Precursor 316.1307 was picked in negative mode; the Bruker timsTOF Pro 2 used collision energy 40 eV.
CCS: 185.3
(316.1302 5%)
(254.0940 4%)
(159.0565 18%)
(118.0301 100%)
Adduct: [M-H]-
Candidate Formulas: C16H19N3O4 (+1.3 ppm), C12H26F2NO2PS (-3.2 ppm), C16H22ClF2NO (+6.9 ppm), C16H19F4NO (-7.3 ppm); 41 CHNOPSFCl formulas within 10 ppm
Formula: C16H19N3O4
Fragments: 254.0940 C14H12N3O2-; 159.0565 C9H7N2O-
Groups: amide; phenol; benzene ring; pyrazole
Smiles: CC(NC(=O)c1cc(-c2ccc(O)cc2)n[nH]1)C1COCCO1
